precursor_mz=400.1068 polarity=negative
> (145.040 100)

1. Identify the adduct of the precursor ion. [M-H]-
2. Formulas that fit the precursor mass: C20H20ClN3O4 (-0.4 ppm), C11H22F3NO11 (-1.0 ppm), C11H23ClF3N3O7 (-8.9 ppm), C10H23F4N5O3S2 (-9.4 ppm); 160 CHNOPSFCl formulas within 10 ppm
3. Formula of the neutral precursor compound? C20H20ClN3O4
4. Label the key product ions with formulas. 145.040 C8H5N2O-
5. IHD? 12
6. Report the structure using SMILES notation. CCOc1c(Cl)cc(C(=O)NC(C)c2noc(-c3ccccc3)n2)cc1OC
7. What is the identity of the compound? 3-chloro-4-ethoxy-5-methoxy-N-[1-(5-phenyl-1,2,4-oxadiazol-3-yl)ethyl]benzamide
8. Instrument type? Bruker timsTOF Pro 2
9. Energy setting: 40 eV
10. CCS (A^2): 203.8
